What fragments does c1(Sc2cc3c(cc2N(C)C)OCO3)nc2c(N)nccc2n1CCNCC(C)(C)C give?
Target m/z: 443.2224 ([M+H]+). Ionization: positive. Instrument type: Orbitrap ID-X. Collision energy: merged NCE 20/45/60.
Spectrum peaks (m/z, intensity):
mass,RelativeIntensity,Annotation
44.0494,4.2,C2H6N+
114.1277,6.7,C7H16N+
164.0707,23.0,C9H10NO2+
165.0786,100.0,C9H11NO2+
193.0545,2.0,C8H9N4S+
330.1021,7.9,C15H16N5O2S+
443.2218,12.0,C22H31N6O2S+
